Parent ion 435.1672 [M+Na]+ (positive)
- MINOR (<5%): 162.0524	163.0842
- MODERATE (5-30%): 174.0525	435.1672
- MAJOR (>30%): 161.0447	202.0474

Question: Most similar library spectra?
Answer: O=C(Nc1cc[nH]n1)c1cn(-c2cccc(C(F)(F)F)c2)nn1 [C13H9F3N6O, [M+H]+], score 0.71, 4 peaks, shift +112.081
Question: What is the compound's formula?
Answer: C18H28N4O5S
Question: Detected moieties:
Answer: amide; sulfonamide; pyridine; pyrrolidine
Question: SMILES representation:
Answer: Cc1cc(=O)c(OCC(=O)N2CCCN(S(=O)(=O)N3CCCC3)CC2)cn1C
Question: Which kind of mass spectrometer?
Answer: Orbitrap ID-X
Question: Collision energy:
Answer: NCE 20/45 merged
